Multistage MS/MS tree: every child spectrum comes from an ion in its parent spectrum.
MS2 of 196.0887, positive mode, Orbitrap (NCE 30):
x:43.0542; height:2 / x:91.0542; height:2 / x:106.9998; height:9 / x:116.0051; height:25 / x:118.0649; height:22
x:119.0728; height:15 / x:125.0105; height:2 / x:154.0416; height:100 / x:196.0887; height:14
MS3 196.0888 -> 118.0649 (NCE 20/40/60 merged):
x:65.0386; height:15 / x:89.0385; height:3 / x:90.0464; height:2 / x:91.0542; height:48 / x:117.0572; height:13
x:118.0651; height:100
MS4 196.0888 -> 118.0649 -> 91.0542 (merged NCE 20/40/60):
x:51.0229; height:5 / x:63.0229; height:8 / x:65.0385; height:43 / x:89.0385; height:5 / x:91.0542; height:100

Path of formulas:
C11H15ClN+ -(C3H7Cl)-> C8H8N+ -(CHN)-> C7H7+
Adduct	[M+H-H2O]+
Formula	C11H16ClNO
Smiles	c1(C(O)CNC(C)C)ccccc1Cl
Name	Clorprenaline
